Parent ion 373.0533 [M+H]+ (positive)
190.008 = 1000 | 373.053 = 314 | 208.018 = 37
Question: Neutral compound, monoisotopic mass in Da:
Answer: 372.0448
Question: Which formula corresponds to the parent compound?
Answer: C17H13ClN4O2S
Question: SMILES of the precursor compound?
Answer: CC1CN(C(=O)c2csc(-c3cnccn3)n2)c2cccc(Cl)c2O1
Question: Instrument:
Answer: Bruker timsTOF Pro 2
Question: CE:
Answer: 20 eV
Question: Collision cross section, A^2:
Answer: 185.7
